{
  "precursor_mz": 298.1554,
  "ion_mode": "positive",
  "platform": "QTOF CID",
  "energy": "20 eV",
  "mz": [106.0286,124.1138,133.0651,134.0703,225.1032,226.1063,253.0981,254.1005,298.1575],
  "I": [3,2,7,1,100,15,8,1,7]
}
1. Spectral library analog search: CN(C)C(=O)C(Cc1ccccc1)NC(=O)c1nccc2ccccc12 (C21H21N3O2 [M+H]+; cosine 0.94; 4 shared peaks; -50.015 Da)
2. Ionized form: [M+H]+
3. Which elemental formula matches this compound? C17H19N3O2
4. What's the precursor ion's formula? C17H20N3O2+
5. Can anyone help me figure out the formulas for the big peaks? 253.0981 C15H13N2O2+, 225.1032 C14H13N2O+, 133.0651 C9H9O+
6. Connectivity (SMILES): CN(C)C(=O)C(Cc1ccccc1)NC(=O)c1cccnc1
7. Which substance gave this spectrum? N,N-dimethyl-3-phenyl-2-[(pyridin-3-yl)formamido]propanamide
